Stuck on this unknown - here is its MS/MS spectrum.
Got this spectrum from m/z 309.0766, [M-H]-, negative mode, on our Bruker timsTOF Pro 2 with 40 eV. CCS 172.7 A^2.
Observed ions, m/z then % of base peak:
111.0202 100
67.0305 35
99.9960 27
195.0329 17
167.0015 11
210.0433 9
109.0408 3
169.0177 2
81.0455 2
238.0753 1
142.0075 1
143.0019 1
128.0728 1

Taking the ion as [M-H]-, the neutral mass is 309.0766 + 1.0073 = 310.0839 Da.
formula_candidates=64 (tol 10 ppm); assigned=C13H15ClN4O3; error=+2.0 ppm; rdbe=8
Product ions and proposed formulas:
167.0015 C7H4ClN2O-, loss of C6H10N2O2
111.0202 C4H3N2O2-, loss of C9H11ClN2O
109.0408 C5H5N2O-, loss of C8H9ClN2O2
99.9960 C4H3ClN-, loss of C9H11N3O3
67.0305 C3H3N2-, loss of C10H11ClN2O3
Substructures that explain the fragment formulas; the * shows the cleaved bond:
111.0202 *n1cnc(C(=O)O)c1
109.0408 *Cn1cnc(C(*)=O)c1
99.9960 *c1cc(Cl)cn1*
67.0305 *c1cn(*)cn1
The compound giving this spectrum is 1-{2-[(4-chloro-1-ethyl-1H-pyrrol-2-yl)formamido]ethyl}-1H-imidazole-4-carboxylic acid, C13H15ClN4O3, SMILES CCn1cc(Cl)cc1C(=O)NCCn1cnc(C(=O)O)c1.
